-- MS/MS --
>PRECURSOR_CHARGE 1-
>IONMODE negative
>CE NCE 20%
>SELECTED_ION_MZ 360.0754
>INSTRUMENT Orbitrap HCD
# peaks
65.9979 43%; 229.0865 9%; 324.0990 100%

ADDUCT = [M+Cl]-
FORMULA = C17H15N3O4
FRAGMENTS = 324.0990 C17H14N3O4-; 65.9979 C3NO-
GROUPS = ester; amide; nitrile; benzene ring; furan
SMILES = CCOC(=O)c1ccc(-c2ccc(C=NNC(=O)CC#N)o2)cc1
